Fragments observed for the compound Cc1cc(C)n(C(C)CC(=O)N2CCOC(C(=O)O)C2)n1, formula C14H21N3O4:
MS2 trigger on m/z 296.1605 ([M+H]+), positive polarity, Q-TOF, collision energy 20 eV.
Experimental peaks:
97.0765 15 C5H9N2+
132.0662 3 C5H10NO3+
154.0867 3 C8H12NO2+
165.1030 100 C9H13N2O+
200.0926 16 C9H14NO4+
296.1612 23 C14H22N3O4+
Ion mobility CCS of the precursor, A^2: 166.4
